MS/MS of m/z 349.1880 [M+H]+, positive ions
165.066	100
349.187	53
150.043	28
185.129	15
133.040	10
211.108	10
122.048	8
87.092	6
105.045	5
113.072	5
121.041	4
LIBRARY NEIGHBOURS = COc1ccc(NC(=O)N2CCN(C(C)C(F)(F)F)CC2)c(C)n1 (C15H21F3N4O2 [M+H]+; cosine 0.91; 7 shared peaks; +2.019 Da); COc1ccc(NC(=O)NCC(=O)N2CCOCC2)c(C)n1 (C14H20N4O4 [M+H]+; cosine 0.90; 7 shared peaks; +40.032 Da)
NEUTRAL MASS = 348.1798
FORMULA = C17H24N4O4
FRAGMENTS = 211.108 C10H15N2O3+; 185.129 C9H17N2O2+; 165.066 C8H9N2O2+; 150.043 C7H6N2O2+; 133.040 C7H5N2O+
SMILES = O=C(C1CCCO1)N1CCN(C(=O)Nc2ccc(OC)nc2C)CC1
INSTRUMENT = Bruker timsTOF Pro 2
COLLISION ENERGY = 20/40/60 eV combined
CCS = 177.9
